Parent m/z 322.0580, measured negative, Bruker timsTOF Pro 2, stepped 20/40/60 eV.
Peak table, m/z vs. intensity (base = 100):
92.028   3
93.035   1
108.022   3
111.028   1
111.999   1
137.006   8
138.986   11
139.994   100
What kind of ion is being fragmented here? [M-H]-. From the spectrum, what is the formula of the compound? C15H17NO3S2. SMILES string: CCc1ccc(CNC(=O)CS(=O)c2ccc(O)cc2)s1. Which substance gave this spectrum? N-[(5-ethylthiophen-2-yl)methyl]-2-(4-hydroxybenzenesulfinyl)acetamide.
